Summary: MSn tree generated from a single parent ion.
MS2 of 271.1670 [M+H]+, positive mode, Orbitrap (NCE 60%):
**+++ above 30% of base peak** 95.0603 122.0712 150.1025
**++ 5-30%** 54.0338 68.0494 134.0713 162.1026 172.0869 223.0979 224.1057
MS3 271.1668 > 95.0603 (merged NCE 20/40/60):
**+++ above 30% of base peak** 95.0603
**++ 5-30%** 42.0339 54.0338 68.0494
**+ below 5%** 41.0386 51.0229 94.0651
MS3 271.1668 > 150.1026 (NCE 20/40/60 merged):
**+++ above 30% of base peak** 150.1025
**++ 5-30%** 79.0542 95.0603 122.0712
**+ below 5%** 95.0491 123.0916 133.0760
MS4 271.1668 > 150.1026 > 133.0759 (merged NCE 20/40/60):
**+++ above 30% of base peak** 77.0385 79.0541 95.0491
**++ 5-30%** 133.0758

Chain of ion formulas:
C14H19N6+ -(C9H12N4)-> C5H7N2+
C14H19N6+ -(C6H7N3)-> C8H12N3+ -(H3N)-> C8H9N2+
FORMULA: C14H18N6
SMILES: Cn1nc(N)c2c1CN(c1ncnc3c1CCCC3)C2
